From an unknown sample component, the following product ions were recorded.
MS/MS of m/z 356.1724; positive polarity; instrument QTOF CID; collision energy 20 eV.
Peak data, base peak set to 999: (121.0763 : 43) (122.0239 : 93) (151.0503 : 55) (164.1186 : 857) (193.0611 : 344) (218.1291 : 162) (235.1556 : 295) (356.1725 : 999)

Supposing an [M+H]+ ion, M works out to 356.1724 - 1.0073 = 355.1651 Da.
Candidates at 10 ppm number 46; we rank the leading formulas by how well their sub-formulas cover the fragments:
C15H22FN5O4 -1.3 ppm, 100%
C18H21N5O3 +1.9 ppm, 100%
C16H26N3O4P -2.7 ppm, 100%
Fragment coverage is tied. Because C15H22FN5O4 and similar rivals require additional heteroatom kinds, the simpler C18H21N5O3 is chosen (+1.9 ppm; RDBE 11).
Proposed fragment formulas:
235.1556 C12H19N4O+, loss of C6H3NO2
218.1291 C12H16N3O+, loss of C6H6N2O2
193.0611 C9H9N2O3+, loss of C9H13N3
164.1186 C9H14N3+, loss of C9H8N2O3
151.0503 C7H7N2O2+, loss of C11H15N3O
122.0239 C6H4NO2+, loss of C12H18N4O
121.0763 C7H9N2+, loss of C11H13N3O3
The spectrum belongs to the C18H21N5O3 compound O=C(NCCC(=O)N1CCN(c2ccccn2)CC1)c1ccc(O)nc1.
